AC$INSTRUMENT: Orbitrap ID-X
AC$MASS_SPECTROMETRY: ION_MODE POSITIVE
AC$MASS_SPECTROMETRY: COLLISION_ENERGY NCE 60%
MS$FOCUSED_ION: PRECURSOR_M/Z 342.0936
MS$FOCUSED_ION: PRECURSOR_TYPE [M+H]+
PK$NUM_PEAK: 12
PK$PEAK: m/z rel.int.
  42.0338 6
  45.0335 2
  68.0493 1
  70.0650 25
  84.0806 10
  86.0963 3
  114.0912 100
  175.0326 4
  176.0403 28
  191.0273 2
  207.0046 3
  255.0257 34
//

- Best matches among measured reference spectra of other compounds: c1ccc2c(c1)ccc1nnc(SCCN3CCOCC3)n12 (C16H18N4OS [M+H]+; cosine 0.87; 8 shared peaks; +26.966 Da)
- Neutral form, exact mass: 341.0868
- Formulas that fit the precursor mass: C13H21ClFNO4S (-0.2 ppm), C14H19N3O3S2 (-1.3 ppm), C22H12FNO2 (+3.3 ppm), C16H14F3NO4 (-3.4 ppm), C7H16F4N5O4P (-3.8 ppm); 39 CHNOPSFCl formulas within 5 ppm
- Which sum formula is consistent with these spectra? C14H19N3O3S2
- formula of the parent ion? C14H20N3O3S2+
- Assign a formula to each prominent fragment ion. 255.0257 C10H11N2O2S2+, 176.0403 C9H8N2S+, 114.0912 C6H12NO+
- Neutral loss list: C4H9NO (morpholine) to 255.0257
- Degree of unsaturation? 7
- Annotation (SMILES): CS(=O)(=O)c1cccc2sc(NCCN3CCOCC3)nc12
